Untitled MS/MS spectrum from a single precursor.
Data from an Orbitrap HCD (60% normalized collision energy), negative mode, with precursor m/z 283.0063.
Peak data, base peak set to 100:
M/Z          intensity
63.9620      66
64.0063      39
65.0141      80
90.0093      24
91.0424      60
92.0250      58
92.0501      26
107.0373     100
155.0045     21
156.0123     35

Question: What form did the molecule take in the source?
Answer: [M-H]-
Question: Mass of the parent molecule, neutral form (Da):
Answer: 284.0135
Question: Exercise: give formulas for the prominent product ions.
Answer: 156.0123 C6H6NO2S-; 92.0501 C6H6N-; 92.0250 C4H2N3-; 91.0424 C6H5N-; 90.0093 C4N3-; 63.9620 O2S-
Question: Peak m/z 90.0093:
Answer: C4N3-
Question: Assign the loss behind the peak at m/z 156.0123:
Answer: C4H2ClN3
Question: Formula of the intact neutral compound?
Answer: C10H9ClN4O2S
Question: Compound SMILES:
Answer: Nc1ccc(S(=O)(=O)Nc2cncc(Cl)n2)cc1
Question: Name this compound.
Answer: Sulfaclozine
